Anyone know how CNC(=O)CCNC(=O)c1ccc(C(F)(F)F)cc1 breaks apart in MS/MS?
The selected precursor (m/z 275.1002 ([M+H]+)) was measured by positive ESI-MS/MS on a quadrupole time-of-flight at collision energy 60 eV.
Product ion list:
[95.0300, 69]
[125.0204, 45]
[145.0266, 1000] = C7H4F3+
[173.0246, 210]
